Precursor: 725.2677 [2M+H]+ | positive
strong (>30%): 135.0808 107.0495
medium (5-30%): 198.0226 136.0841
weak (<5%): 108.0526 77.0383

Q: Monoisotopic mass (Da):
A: 362.1300
Q: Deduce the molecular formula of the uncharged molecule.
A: C18H22N2O4S
Q: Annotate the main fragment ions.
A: 198.0226 C8H8NO3S+; 135.0808 C9H11O+; 107.0495 C7H7O+
Q: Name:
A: N-[(4-ethoxyphenyl)methyl]-N-methyl-3-(methylsulfamoyl)benzamide
Q: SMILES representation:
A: c1(CN(C)C(=O)c2cccc(S(=O)(=O)NC)c2)ccc(OCC)cc1
Q: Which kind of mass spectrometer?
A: Bruker timsTOF Pro 2
Q: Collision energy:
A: 60 eV
Q: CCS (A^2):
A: 261.1
